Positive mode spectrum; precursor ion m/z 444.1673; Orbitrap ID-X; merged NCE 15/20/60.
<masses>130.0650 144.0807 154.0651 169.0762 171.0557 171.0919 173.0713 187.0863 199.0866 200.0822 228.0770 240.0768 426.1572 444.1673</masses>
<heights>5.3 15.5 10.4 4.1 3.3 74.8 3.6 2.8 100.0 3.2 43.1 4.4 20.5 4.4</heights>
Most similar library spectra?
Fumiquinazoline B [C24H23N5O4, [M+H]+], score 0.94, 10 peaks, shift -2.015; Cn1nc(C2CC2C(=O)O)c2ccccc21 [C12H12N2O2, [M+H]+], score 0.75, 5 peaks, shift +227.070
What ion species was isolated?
[M+H]+
Formula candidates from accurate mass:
C21H30FNO4S2 (0.0 ppm), C18H35Cl2N3OS2 (+0.4 ppm), C23H29Cl2F2NO (+1.3 ppm), C24H21N5O4 (+1.5 ppm), C16H25N7O6S (+3.0 ppm); 100 CHNOPSFCl formulas within 5 ppm
Formula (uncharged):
C24H21N5O4
Neutral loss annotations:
H2O (water) to 426.1572
How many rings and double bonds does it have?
17
npclassifier:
Alkaloids / Anthranilic acid alkaloids / Quinazoline alkaloids
Compound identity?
BRD-K35234321-001-01-9
In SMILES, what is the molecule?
CC1C(=O)N2c3ccccc3C3(O)CC4C(=O)NC(C)(c5nc6ccccc6c(=O)n54)N1C23
What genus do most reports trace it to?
Aspergillus
